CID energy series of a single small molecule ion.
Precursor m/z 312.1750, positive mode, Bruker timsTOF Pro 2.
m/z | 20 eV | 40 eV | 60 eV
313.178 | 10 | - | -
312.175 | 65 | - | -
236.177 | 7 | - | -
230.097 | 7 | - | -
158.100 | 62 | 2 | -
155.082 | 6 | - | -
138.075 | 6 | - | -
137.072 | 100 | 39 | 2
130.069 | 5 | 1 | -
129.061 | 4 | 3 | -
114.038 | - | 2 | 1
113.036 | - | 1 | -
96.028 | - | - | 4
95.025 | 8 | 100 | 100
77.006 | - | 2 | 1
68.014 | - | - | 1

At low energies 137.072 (C7H9N2O+) dominates the spectrum; 95.025 (C4H3N2O+) does so at high energies.
ADDUCT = [M+H]+
FRAGMENTS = 158.100 C8H16NS+, 137.072 C7H9N2O+, 95.025 C4H3N2O+
FORMULA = C15H25N3O2S
NAME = 2,2-diethyl-4-[1-(propan-2-yl)-1H-pyrazole-4-carbonyl]-1lambda4-thiomorpholin-1-one
SMILES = CCC1(CC)CN(C(=O)c2cnn(C(C)C)c2)CCS1=O
